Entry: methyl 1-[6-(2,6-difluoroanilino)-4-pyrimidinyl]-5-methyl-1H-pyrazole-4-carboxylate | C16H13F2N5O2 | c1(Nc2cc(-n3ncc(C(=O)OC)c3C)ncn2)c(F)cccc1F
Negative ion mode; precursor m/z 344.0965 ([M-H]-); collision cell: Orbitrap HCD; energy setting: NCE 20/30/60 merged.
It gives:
65.9980 (11), 139.0505 (26), 159.0363 (5), 164.0459 (15), 174.0462 (6), 184.0308 (25, C10H3FN3-), 237.0582 (5), 257.0542 (12), 265.0519 (5), 292.0638 (8, C15H7FN5O-), 297.0784 (6, C15H10FN4O2-), 301.0797 (7), 324.0904 (100, C16H11FN5O2-), 344.0965 (46, C16H12F2N5O2-)
